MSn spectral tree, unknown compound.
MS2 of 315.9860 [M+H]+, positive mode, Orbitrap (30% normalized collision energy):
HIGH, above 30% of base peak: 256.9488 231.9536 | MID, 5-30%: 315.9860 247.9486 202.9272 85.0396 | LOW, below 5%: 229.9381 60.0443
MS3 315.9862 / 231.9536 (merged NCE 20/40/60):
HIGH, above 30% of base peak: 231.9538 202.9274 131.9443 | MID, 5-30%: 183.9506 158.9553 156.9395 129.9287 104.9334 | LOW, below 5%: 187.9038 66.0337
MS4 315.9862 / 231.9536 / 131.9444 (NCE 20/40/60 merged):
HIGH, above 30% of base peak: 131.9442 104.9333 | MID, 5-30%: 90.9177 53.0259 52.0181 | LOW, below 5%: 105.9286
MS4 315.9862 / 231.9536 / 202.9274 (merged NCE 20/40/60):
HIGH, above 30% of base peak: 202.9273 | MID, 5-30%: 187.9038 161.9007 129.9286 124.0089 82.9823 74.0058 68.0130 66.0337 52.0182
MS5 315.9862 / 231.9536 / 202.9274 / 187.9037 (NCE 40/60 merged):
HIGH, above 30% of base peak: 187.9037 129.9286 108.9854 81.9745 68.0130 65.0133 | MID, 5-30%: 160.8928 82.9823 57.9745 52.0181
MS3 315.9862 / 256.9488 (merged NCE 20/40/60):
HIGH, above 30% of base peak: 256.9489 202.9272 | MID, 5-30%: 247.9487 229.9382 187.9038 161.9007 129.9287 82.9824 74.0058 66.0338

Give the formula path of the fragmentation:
C9H11BrN5OS+, minus C3H4N2O gives C6H7BrN3S+, minus CH3N gives C5H4BrN2S+, minus CH3 gives C4HBrN2S+
Formula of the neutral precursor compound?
C9H10BrN5OS
Structure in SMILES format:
CSc1ncc(Br)c(NCc2nnc(C)o2)n1
